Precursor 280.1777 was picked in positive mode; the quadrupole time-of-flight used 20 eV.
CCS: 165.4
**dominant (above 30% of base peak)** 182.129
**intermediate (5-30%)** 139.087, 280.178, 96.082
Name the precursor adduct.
[M+H]+
Predicted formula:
C13H21N5O2
Give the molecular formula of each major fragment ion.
182.129 C9H16N3O+, 139.087 C7H11N2O+, 96.082 C6H10N+
Top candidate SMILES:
CCc1noc(CN2CCC(N3CCNC3=O)CC2)n1
What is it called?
1-{1-[(3-ethyl-1,2,4-oxadiazol-5-yl)methyl]piperidin-4-yl}imidazolidin-2-one
